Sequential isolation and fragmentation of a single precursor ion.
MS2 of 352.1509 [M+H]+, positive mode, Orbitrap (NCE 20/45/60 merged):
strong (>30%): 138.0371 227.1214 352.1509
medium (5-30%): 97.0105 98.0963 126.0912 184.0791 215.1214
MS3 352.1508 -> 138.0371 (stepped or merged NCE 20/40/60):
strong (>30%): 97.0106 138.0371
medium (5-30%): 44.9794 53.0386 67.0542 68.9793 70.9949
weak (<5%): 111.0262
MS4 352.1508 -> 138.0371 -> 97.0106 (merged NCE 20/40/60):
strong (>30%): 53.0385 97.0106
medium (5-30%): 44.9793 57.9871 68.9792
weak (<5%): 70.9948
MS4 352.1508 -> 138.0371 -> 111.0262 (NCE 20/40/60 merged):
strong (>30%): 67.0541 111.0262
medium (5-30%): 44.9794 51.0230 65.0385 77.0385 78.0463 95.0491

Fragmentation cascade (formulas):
C17H26N3OS2+ -(C10H18N2OS)-> C7H8NS+ -(C2H3N)-> C5H5S+
C17H26N3OS2+ -(C10H18N2OS)-> C7H8NS+ -(CHN)-> C6H7S+
Q: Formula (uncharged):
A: C17H25N3OS2
Q: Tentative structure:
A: O=C(C1CCCN(Cc2nc3c(s2)CCC3)C1)N1CCSCC1
Q: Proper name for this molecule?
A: 4-[1-({4H,5H,6H-cyclopenta[d][1,3]thiazol-2-yl}methyl)piperidine-3-carbonyl]thiomorpholine
